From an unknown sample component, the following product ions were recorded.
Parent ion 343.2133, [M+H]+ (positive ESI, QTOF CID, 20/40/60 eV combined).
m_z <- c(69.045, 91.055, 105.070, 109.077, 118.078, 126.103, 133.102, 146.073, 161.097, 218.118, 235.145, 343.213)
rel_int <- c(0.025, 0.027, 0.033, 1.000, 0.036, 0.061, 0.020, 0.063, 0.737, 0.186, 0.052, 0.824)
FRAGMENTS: 218.118 C13H16NO2+, 161.097 C11H13O+, 109.077 C6H9N2+
FORMULA: C19H26N4O2
RDBE: 9
GROUPS: amide; benzene ring; imidazole
SMILES: O=C(NCC(=O)NC(C)(C)c1ncc[nH]1)c1ccc(C(C)(C)C)cc1
